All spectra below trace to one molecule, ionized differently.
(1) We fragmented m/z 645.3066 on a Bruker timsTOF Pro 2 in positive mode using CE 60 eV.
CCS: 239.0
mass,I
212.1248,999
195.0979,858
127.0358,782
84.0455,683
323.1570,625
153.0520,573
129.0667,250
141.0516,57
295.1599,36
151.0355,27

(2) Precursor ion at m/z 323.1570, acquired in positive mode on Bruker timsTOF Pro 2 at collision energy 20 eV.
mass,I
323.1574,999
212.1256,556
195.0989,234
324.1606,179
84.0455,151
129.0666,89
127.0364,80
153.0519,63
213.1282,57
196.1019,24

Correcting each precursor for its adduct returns 322.1497 from 645.3066 as [2M+H]+, 322.1497 from 323.1570 as [M+H]+.
{"formula": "C17H20F2N2O2", "fragments": "from the [M+H]+ precursor, 212.1256 C12H16F2N+; 195.0989 C12H13F2+; 129.0666 C5H9N2O2+; 127.0364 C7H5F2+; 84.0455 C4H6NO+", "smiles": "O=C1CCC(C(=O)NCC2(c3c(F)cccc3F)CCCC2)N1"}
